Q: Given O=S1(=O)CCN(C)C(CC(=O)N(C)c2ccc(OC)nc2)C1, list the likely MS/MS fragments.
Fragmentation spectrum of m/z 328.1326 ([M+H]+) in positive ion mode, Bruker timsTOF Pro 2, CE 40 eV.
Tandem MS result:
weak (below 5%) | 82.066 [C5H8N+]	83.074 [C5H9N+]	84.081 [C5H10N+]	120.013 [C3H6NO2S+]	139.088 [C7H11N2O+]	166.075 [C8H10N2O2+]
medium (5-30%) | 181.098 [C9H13N2O2+]
strong (above 30% of base peak) | 148.044 [C5H10NO2S+]
Collision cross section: 179.8
